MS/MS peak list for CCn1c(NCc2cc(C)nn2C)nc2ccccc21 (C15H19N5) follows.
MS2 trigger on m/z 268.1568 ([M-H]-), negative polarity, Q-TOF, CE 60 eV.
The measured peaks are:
{"mz": [117.045, 131.048, 132.057, 142.041, 144.057],
 "ab": [11, 100, 3, 13, 4],
 "assignment": ["C7H5N2-", "C7H5N3-", "C7H6N3-", "C8H4N3-", "C8H6N3-"]}
